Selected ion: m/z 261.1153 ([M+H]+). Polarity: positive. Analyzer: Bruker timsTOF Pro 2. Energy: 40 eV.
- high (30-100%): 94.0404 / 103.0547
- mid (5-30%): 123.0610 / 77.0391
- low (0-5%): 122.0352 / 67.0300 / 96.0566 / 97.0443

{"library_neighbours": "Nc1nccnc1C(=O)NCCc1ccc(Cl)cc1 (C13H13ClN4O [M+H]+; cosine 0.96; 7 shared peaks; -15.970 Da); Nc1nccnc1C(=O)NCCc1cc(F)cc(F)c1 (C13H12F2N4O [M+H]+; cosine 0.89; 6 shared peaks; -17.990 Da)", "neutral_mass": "260.1073", "candidate_formulas": "C13H13FN4O (+2.6 ppm), C8H19F2N2O3P (-8.1 ppm), C8H16N6O2S (+9.5 ppm); 19 CHNOPSFCl formulas within 10 ppm", "formula": "C13H13FN4O", "fragments": "123.0610 C8H8F+, 122.0352 C5H4N3O+, 103.0547 C8H7+, 94.0404 C4H4N3+, 77.0391 C6H5+", "smiles": "Nc1nccnc1C(=O)NCCc1cccc(F)c1", "name": "3-amino-N-[2-(3-fluorophenyl)ethyl]pyrazine-2-carboxamide"}
